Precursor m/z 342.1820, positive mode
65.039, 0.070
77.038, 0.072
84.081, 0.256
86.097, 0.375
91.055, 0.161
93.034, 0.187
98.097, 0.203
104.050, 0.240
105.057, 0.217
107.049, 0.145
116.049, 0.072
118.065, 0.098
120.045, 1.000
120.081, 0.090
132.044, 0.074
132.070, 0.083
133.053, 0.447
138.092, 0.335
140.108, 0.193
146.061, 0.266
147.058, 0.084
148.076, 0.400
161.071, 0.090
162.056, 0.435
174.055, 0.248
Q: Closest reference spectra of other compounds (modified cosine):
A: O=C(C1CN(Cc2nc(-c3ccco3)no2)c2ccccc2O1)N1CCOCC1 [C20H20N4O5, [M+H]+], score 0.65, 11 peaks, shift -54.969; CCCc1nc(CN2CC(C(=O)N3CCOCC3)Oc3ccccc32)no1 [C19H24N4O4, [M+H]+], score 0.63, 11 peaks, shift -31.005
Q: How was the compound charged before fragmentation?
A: [M+H]+
Q: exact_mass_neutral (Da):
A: 341.1739
Q: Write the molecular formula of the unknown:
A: C19H23N3O3
Q: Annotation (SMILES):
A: c1ccc2c(c1)N(Cc1cc(C)on1)CC(C(=O)N1CCCCC1)O2
Q: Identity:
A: 4-[(5-methyl-1,2-oxazol-3-yl)methyl]-2-(piperidine-1-carbonyl)-3,4-dihydro-2H-1,4-benzoxazine
Q: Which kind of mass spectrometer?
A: Bruker timsTOF Pro 2
Q: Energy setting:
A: 60 eV
Q: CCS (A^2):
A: 178.0
